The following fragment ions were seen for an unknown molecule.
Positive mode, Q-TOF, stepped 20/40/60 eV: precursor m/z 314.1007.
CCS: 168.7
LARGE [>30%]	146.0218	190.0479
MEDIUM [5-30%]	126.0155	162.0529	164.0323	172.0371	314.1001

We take [M+H]+, so the intact neutral weighs 314.1007 - 1.0073 = 313.0934 Da.
Elemental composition C15H14F3NO3 (+2.7 ppm, RDBE 8), picked from 51 formulas within 10 ppm.
Explained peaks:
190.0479 C8H7F3NO+, loss of C7H8O2
172.0371 C8H5F3N+, loss of C7H10O3
164.0323 C6H5F3NO+, loss of C9H10O2
146.0218 C6H3F3N+, loss of C9H12O3
126.0155 C6H2F2N+, loss of C9H13FO3
Substructures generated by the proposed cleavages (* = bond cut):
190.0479 *CCn1cc(C(F)(F)F)ccc1=O
164.0323 *n1cc(C(F)(F)F)ccc1=O
In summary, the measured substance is COc1ccc(OCCn2cc(C(F)(F)F)ccc2=O)cc1, of composition C15H14F3NO3.
